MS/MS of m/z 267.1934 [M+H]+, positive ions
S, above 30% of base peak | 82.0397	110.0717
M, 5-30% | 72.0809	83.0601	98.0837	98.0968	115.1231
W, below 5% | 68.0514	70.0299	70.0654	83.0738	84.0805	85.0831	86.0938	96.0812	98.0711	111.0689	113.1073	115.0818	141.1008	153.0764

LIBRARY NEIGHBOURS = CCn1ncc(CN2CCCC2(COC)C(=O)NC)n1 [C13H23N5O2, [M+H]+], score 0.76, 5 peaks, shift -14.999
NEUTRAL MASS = 266.1855
FORMULA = C12H22N6O
FRAGMENTS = 115.1231 C6H15N2+, 110.0717 C5H8N3+, 83.0601 C4H7N2+, 82.0397 C3H4N3+, 72.0809 C4H10N+
RDBE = 5
NAME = N-[(4-ethyl-4H-1,2,4-triazol-3-yl)methyl]-2,4-dimethylpiperazine-1-carboxamide
SMILES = CCn1cnnc1CNC(=O)N1CCN(C)CC1C
INSTRUMENT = Bruker timsTOF Pro 2
COLLISION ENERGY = 60 eV
CCS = 155.8
